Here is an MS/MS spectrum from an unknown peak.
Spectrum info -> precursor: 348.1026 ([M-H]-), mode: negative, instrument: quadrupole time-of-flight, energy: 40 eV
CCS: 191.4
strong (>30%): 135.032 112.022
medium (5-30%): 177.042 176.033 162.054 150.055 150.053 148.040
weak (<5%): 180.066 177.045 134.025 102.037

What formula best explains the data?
C16H19N3O4S
Proposed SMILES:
CCc1ncc(C(=O)NCc2ccc(OCC(N)=O)c(OC)c2)s1
